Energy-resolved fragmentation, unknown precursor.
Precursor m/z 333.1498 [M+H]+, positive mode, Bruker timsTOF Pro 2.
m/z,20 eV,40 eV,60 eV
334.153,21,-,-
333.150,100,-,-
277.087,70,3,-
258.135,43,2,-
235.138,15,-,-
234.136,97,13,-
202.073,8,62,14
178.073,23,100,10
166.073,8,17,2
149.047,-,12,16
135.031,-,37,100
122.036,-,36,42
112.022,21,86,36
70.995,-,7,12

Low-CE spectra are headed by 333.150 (C15H21N6OS+); high-CE spectra are headed by 135.031 (C5H3N4O+).
1. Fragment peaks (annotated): 277.087 C11H13N6OS+; 234.136 C11H16N5O+; 202.073 C9H8N5O+; 178.073 C7H8N5O+; 166.073 C6H8N5O+; 149.047 C6H5N4O+; 135.031 C5H3N4O+; 112.022 C5H6NS+
2. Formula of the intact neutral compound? C15H20N6OS
3. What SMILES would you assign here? Cc1ncc(CN(C)c2nc3c(cnn3C(C)(C)C)c(=O)[nH]2)s1
